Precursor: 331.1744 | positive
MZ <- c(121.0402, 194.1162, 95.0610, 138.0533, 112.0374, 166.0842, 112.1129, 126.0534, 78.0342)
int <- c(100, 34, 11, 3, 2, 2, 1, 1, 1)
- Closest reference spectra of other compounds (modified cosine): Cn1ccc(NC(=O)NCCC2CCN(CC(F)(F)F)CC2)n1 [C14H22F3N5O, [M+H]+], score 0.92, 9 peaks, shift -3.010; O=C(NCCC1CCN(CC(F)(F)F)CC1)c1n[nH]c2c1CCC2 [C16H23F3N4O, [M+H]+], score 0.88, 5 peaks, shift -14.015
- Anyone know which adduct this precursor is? [M+H]+
- Formula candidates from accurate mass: C15H21F3N4O (+1.1 ppm), C14H28F2O4S (-1.6 ppm), C13H26N6S2 (+3.3 ppm), C15H27ClN4S (+8.0 ppm); 44 CHNOPSFCl formulas within 10 ppm
- Give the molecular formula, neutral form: C15H21F3N4O
- Major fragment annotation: 194.1162 C9H15F3N+; 121.0402 C6H5N2O+
- Enter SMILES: c1cncc(NC(=O)NCCC2CCN(CC(F)(F)F)CC2)c1
- Instrument: Bruker timsTOF Pro 2
- CE: 40 eV
- Collision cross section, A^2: 171.4
